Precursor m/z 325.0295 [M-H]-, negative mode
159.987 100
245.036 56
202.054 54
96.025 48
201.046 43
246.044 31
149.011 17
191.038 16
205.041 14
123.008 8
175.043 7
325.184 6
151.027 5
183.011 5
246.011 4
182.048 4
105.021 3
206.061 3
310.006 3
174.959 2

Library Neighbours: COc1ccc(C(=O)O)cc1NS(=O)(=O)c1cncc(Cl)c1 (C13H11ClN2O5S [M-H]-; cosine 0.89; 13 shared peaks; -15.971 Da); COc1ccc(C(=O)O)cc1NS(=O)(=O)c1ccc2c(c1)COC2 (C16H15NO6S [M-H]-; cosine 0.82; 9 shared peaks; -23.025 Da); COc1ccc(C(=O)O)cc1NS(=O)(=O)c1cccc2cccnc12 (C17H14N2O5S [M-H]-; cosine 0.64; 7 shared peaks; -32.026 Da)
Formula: C13H11FN2O5S
Groups: carboxylic acid, methoxy, aniline nitrogen, sulfonamide, benzene ring, pyridine, aryl fluoride
Smiles: C(=O)(O)c1ccc(OC)c(NS(=O)(=O)c2cncc(F)c2)c1
Instrument: Orbitrap ID-X
Collision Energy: NCE 45%
